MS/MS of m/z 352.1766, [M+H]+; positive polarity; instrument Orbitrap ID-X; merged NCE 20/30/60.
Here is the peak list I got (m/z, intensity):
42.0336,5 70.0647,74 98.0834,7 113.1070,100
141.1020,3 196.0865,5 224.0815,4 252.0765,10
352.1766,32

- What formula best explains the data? C19H21N5O2
- Name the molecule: pirenzepine
- Please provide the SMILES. CN1CCN(CC(=O)N2c3ccccc3C(=O)Nc3cccnc32)CC1
